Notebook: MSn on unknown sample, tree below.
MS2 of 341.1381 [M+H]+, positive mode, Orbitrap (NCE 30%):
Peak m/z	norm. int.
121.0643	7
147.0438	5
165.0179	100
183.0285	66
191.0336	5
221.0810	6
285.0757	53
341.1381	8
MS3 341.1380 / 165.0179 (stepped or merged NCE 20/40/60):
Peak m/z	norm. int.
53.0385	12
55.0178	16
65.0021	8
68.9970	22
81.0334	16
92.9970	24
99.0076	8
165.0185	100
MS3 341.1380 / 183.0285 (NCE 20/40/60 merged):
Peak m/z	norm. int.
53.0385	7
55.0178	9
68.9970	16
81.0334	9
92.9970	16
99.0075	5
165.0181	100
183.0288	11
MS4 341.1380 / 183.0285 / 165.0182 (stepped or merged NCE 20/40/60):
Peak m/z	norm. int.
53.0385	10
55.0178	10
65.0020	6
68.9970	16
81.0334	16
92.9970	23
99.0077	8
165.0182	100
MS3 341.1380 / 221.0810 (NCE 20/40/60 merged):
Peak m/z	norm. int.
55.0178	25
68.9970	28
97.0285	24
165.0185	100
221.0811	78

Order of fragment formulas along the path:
C20H21O5+, minus C12H16O gives C8H5O4+
C20H21O5+, minus C8H8O gives C12H13O4+
Formula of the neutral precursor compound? C20H20O5. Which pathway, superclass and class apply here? Shikimates and Phenylpropanoids > Flavonoids > Flavanones. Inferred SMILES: CC(C)=CCc1c(O)cc(O)c2c1OC(c1ccc(O)cc1)CC2=O. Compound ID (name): 8-Prenylnaringenin.
